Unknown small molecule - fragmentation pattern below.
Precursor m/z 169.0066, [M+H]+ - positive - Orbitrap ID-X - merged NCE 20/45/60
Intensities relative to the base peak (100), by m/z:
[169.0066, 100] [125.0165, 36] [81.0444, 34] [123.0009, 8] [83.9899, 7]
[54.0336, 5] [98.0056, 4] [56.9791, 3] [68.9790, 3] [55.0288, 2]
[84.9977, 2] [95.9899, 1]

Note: [M+H]+ assumed; M = 169.0066 - 1.0073 = 167.9993 Da.
Exam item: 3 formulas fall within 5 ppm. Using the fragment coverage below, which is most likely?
C6H4N2O2S -0.1 ppm, 100%
C5H6ClFO3 +2.2 ppm, 42%
C4H6FO4P +3.3 ppm, 42%
Fragment-based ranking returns C6H4N2O2S; error = -0.1 ppm, RDBE = 6.
Taking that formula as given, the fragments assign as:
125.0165 C5H5N2S+, loss of carbon dioxide (CO2)
123.0009 C5H3N2S+, loss of formic acid (or H2O + CO) (CH2O2)
Assign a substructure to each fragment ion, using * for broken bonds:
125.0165 *c1cn2ccnc2s1
123.0009 *c1cn2ccnc2s1
Confirmed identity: IMIDAZO[2,1-B]THIAZOLE-2-CARBOXYLIC ACID, C6H4N2O2S, O=C(O)c1cn2ccnc2s1
